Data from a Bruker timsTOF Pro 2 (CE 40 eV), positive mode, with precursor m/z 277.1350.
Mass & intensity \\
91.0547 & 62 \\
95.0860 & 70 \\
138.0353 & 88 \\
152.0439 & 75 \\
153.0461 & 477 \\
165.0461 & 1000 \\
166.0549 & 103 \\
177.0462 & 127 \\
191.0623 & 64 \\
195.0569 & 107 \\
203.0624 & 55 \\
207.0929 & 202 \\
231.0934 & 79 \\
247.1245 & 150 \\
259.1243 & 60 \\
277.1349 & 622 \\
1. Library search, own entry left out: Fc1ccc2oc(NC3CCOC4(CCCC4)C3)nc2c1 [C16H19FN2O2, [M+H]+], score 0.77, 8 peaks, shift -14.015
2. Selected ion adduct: [M+H]+
3. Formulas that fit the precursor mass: C15H17FN2O2 (+1.1 ppm), C15H20N2OS (-6.9 ppm), C9H19F3N2O4 (-7.1 ppm); 18 CHNOPSFCl formulas within 10 ppm
4. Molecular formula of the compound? C15H17FN2O2
5. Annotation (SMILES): CC1(C)CN(c2nc3c(F)cccc3o2)C2COCC21
